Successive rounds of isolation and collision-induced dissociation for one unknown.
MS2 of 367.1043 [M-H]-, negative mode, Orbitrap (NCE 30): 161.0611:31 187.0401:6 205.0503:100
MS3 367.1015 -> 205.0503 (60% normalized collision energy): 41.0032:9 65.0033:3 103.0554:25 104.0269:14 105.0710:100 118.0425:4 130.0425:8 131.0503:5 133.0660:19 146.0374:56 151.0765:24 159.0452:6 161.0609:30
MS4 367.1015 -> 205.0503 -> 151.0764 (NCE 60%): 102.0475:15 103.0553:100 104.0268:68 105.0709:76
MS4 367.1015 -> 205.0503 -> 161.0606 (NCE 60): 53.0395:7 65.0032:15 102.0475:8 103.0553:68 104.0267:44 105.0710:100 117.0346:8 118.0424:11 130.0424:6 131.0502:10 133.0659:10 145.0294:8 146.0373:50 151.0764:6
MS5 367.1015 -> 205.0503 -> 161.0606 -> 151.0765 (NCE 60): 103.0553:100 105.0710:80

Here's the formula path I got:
C17H19O9- -(C6H10O5)-> C11H9O4- -(CO2)-> C10H9O2-
- Formula: C17H20O9
- Likely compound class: Organooxygen compounds / Carbohydrates and carbohydrate conjugates
- Name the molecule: Cnidioside A
- Structure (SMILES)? O=C(O)CCc1cc2ccoc2cc1OC1OC(CO)C(O)C(O)C1O
- Producer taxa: Ruta graveolens
